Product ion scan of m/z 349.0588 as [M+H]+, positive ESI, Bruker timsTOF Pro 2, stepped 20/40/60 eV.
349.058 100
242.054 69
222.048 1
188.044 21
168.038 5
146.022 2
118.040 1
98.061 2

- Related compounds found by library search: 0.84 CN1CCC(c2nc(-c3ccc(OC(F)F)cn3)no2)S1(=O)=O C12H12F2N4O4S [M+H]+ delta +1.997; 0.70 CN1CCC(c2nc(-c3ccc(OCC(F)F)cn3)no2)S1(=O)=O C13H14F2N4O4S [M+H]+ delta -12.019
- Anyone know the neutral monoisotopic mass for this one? 348.0504
- Formula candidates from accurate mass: C20H7F3N2O (+1.4 ppm), C11H14Cl2N6O3 (+3.1 ppm), C12H11F3N4O3S (+3.2 ppm), C9H13ClF4N6S (-9.1 ppm); 129 CHNOPSFCl formulas within 10 ppm
- Suggest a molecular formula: C12H11F3N4O3S
- Note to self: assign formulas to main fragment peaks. 242.054 C10H7F3N3O+; 188.044 C7H5F3N3+
- Groups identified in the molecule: sulfonamide, pyridine, trifluoromethyl
- Any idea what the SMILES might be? CN1CCC(c2nc(-c3cccc(C(F)(F)F)n3)no2)S1(=O)=O
- Substance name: 2-methyl-5-{3-[6-(trifluoromethyl)pyridin-2-yl]-1,2,4-oxadiazol-5-yl}-1lambda6,2-thiazolidine-1,1-dione
